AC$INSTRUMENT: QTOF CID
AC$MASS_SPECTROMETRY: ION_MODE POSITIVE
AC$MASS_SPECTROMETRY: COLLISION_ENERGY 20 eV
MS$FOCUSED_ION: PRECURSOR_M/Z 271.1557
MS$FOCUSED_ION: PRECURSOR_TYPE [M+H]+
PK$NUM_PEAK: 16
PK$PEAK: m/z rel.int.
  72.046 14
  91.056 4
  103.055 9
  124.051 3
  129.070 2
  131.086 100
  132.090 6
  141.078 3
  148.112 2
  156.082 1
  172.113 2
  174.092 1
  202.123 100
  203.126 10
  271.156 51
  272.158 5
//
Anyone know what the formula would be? C15H18N4O. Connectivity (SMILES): O=C(CCn1ccnn1)NCC1(c2ccccc2)CC1. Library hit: N-[(1-phenylcyclopropyl)methyl]-3-(1H-1,2,3-triazol-1-yl)propanamide.
